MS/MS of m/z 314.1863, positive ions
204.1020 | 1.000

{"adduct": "[M+H]+", "neutral_mass": "313.1790", "formula": "C18H23N3O2", "fragments": "204.1020 C12H14NO2+", "smiles": "COC1CCN(c2ccc(C(=O)NCCn3cccc3)cc2)C1", "instrument": "Orbitrap ID-X", "collision_energy": "NCE 20%"}
